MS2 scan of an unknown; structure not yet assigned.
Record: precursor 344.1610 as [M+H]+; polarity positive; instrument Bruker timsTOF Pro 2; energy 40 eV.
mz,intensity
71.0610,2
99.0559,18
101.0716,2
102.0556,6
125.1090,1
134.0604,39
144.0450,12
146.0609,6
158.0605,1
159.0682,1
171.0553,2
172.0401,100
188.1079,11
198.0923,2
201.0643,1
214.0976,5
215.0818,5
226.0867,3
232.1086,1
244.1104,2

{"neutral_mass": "343.1532", "precursor_ion": "C18H22N3O4+", "fragments": "172.0401 C10H6NO2+, 144.0450 C9H6NO+, 134.0604 C8H8NO+, 102.0556 C4H8NO2+, 99.0559 C4H7N2O+", "formula": "C18H21N3O4", "rdbe": "10", "groups": "amide; lactam; benzene ring; piperazine", "smiles": "O=C1NCCN(C(=O)COCC2CC2)C1Cc1nc2ccccc2o1"}
